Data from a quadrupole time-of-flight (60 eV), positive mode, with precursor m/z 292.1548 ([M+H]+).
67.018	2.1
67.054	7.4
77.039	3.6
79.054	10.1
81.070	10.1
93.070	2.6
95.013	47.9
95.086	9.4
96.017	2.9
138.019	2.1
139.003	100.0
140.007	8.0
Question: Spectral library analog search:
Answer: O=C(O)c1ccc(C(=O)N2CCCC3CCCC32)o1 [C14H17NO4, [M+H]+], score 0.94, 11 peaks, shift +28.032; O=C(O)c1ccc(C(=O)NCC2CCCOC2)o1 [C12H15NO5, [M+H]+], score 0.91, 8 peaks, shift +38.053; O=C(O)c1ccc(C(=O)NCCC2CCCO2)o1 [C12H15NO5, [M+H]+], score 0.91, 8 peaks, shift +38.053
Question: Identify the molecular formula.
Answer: C16H21NO4
Question: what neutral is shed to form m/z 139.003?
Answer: C10H19N
Question: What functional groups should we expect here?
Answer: carboxylic acid; amide; pyrrolidine; furan
Question: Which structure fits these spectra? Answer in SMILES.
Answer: O=C(O)c1ccc(C(=O)N2CCCC2C2CCCCC2)o1
